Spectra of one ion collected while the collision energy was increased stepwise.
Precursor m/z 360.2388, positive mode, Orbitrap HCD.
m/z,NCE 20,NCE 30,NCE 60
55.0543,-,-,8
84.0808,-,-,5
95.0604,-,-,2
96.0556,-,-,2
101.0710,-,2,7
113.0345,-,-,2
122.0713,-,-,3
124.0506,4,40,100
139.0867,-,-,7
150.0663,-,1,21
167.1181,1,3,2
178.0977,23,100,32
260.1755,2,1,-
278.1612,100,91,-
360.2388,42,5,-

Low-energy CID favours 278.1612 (C13H20N5O2+), whereas high-energy CID favours 124.0506 (C5H6N3O+).
ADDUCT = [M+H]+
FRAGMENTS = 278.1612 C13H20N5O2+, 178.0977 C9H12N3O+, 150.0663 C7H8N3O+, 124.0506 C5H6N3O+
FORMULA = C19H29N5O2
NAME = 1-{1-[6-(cyclohexyloxy)pyrazin-2-yl]piperidin-4-yl}-1,3-diazinan-2-one
SMILES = O=C1NCCCN1C1CCN(c2cncc(OC3CCCCC3)n2)CC1
